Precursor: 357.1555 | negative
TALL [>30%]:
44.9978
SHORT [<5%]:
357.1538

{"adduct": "[M+HCOO]-", "formula": "C16H24O6", "precursor_ion": "C17H25O8-", "class": "Phenylpropanoids and polyketides > Macrolides and analogues", "np_class": "Polyketides / Macrolides", "smiles": "CC1CCC(O)C=CC(=O)OC(C)CCC(O)C=CC(=O)O1", "name": "Pyrenophorol", "reported_from": "Alternaria radicina, Alternaria alternata", "instrument": "Orbitrap ID-X", "collision_energy": "stepped or merged NCE 15/20/60"}
